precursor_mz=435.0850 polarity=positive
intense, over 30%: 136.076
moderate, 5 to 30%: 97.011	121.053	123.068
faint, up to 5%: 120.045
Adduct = [M+H]+
Formula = C20H19FN2O4S2
Smiles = COc1ccccc1N(CC(=O)NCc1cccs1)S(=O)(=O)c1ccc(F)cc1
Instrument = Bruker timsTOF Pro 2
Collision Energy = 40 eV
Ccs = 196.0
